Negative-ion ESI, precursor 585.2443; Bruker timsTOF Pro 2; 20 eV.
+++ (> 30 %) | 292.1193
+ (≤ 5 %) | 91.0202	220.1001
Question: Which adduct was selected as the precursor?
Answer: [2M-H]-
Question: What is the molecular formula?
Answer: C15H19NO5
Question: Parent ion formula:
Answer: C30H37N2O10-
Question: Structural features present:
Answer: carboxylic acid, amide, benzene ring
Question: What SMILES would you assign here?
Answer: CC(C)CN(CCC(=O)O)C(=O)c1cccc2c1OCO2
